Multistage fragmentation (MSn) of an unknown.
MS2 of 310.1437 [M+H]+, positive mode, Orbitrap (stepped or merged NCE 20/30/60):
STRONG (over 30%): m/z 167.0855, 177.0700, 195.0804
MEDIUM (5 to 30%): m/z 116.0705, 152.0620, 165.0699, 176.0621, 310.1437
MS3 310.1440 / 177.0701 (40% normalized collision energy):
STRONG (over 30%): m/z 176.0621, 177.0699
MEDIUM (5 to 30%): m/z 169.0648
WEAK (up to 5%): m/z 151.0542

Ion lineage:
C19H20NO3+, minus C5H11NO3 gives C14H9+
- Which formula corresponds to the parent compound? C19H19NO3
- Structure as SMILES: C1(c2ccc3ccccc3c2)CC1C(=O)N1CCC(C(=O)O)C1
